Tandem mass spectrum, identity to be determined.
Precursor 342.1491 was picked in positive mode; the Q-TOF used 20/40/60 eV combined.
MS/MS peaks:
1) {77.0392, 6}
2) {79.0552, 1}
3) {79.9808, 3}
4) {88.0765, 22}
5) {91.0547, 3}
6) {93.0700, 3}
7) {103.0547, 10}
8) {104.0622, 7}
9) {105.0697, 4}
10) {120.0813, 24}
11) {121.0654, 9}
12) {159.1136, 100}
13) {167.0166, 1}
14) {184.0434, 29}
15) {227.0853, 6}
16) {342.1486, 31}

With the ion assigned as [M+H]+, the free molecule has mass 342.1491 - 1.0073 = 341.1418.
Formula: C15H23N3O4S, +2.6 ppm, RDBE 6 (one of 54 candidates at 10 ppm).
Formulas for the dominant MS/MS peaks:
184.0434 C8H10NO2S+, loss of C7H14N2O2
159.1136 C7H15N2O2+, loss of C8H9NO2S
104.0622 C8H8+, loss of C7H16N3O4S
103.0547 C8H7+, loss of C7H17N3O4S
88.0765 C4H10NO+, loss of C11H14N2O3S
Fragment-to-structure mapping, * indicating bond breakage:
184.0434 *C(C)c1ccc(S(N)(=O)=O)cc1
159.1136 *N(C)CC(=O)N1CCOCC1
104.0622 *c1ccc(C(*)C)cc1
103.0547 *c1ccc(C(*)C)cc1
Candidate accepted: CC(c1ccc(S(N)(=O)=O)cc1)N(C)CC(=O)N1CCOCC1, C15H23N3O4S.
